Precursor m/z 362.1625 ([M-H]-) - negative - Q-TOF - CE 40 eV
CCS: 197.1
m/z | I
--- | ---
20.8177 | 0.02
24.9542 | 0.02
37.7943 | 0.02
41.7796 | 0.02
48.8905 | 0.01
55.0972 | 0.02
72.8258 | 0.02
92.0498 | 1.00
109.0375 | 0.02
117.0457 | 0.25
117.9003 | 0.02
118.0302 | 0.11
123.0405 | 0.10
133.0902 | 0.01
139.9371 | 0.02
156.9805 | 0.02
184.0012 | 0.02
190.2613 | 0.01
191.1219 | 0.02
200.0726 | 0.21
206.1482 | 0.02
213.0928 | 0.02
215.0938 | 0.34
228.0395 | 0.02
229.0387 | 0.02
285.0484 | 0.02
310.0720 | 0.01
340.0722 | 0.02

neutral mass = 363.1695
precursor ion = C20H20N5O2-
formula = C20H21N5O2
rdbe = 13
smiles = c1ccc(CC)c(NC(=O)CN(C)C(=O)c2cnn(-c3ccccc3)n2)c1
